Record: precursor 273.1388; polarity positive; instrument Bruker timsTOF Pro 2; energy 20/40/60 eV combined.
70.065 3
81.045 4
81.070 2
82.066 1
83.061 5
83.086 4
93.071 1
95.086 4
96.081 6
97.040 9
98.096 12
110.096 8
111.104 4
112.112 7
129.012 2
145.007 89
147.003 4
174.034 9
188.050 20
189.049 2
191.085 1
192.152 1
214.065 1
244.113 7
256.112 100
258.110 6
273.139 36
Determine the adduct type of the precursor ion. [M+H]+. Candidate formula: C11H20N4O2S. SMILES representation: CC1CCCN(S(=O)(=O)c2cnn(C)c2)C1CN.
